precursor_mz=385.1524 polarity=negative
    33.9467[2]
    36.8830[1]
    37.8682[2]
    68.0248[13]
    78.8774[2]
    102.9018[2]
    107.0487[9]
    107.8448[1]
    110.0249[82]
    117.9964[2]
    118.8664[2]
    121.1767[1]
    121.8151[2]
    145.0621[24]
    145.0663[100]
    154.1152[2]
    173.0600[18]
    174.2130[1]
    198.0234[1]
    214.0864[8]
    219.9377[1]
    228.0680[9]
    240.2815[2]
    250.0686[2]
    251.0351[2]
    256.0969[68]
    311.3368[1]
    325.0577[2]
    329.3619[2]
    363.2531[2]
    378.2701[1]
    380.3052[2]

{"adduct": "[M+HCOO]-", "formula": "C18H20N4O3", "smiles": "Cc1c(C(=O)N2CCC(O)(Cn3ccnn3)C2)oc2c(C)cccc12", "instrument": "Bruker timsTOF Pro 2", "collision_energy": "40 eV", "ccs": "190.9"}
